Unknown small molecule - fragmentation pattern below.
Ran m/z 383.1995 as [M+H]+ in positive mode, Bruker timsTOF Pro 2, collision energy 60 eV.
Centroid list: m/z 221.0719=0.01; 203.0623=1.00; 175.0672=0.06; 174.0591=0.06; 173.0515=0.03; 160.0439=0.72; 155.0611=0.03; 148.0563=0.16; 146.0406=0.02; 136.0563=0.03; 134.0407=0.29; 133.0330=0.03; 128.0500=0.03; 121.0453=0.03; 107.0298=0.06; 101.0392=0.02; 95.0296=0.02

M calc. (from [M+H]+): 383.1995 - 1.0073 = 382.1922 Da
Neutral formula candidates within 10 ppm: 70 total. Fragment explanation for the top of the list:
C19H30N2O4S -1.1 ppm, 82%
C20H23FN6O +1.3 ppm, 100%
C17H24F2N6O2 -1.7 ppm, 100%
C18H28FN4O2P -3.1 ppm, 100%
Explained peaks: C20H23FN6O ties C17H24F2N6O2. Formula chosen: C20H23FN6O (+1.3 ppm, RDBE 12).
Going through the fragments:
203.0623 C11H8FN2O+, loss of C9H16N4
175.0672 C10H8FN2+, loss of C10H16N4O
174.0591 C10H7FN2+, loss of C10H17N4O
173.0515 C10H6FN2+, loss of C10H18N4O
160.0439 C9H5FN2+, loss of C11H19N4O
Candidate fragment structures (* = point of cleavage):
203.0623 *C(=O)c1cc(C)n(-c2ccc(F)cc2)n1
175.0672 *c1cc(C)n(-c2ccc(F)cc2)n1
174.0591 *c1cc(C)n(-c2ccc(F)cc2)n1
173.0515 *c1cc(C)n(-c2ccc(F)cc2)n1
The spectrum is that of 4-(5-ethyl-1H-1,2,4-triazol-3-yl)-1-[1-(4-fluorophenyl)-5-methyl-1H-pyrazole-3-carbonyl]piperidine, C20H23FN6O, SMILES n1c(C2CCN(C(=O)c3cc(C)n(-c4ccc(F)cc4)n3)CC2)n[nH]c1CC.
